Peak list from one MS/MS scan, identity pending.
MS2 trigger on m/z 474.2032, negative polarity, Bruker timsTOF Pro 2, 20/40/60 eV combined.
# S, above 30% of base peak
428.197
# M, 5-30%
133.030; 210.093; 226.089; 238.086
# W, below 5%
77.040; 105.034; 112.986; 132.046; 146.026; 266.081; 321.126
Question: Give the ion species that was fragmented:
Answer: [M+HCOO]-
Question: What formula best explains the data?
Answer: C26H27N3O3
Question: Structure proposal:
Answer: O=C(NCc1ccccc1)c1ccccc1OCC(=O)N1CCN(c2ccccc2)CC1
